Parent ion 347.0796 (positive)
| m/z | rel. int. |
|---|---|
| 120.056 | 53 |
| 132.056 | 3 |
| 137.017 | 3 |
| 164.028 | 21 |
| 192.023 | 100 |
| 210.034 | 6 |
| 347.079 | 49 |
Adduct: [M+H]+. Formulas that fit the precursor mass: C14H16ClFN2O5 (-2.5 ppm), C13H13F3N4O2S (+3.4 ppm), C11H10N10O2S (+4.1 ppm), C12H15FN4O5S (-6.9 ppm); 113 CHNOPSFCl formulas within 10 ppm. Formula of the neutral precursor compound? C13H13F3N4O2S. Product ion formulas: 164.028 C7H6N3S+. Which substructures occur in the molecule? amide, methoxy, pyrazole, thiazole, trifluoromethyl. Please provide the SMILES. COC1(C(F)(F)F)CN(C(=O)c2csc(-c3cnn(C)c3)n2)C1. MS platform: Bruker timsTOF Pro 2. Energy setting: 20/40/60 eV combined. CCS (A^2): 176.6.
